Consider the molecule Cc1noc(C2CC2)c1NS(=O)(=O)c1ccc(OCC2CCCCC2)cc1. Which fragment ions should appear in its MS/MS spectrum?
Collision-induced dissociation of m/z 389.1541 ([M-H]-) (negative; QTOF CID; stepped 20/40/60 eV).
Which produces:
abundant: m/z 253.0908 [C13H17O3S-]
less abundant: m/z 92.0274 [C6H4O-]; 189.1290 [C13H17O-]; 389.1546 [C20H25N2O4S-]
low abundance: m/z 108.0220; 155.9889 [C6H4O3S-]
CCS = 201.5
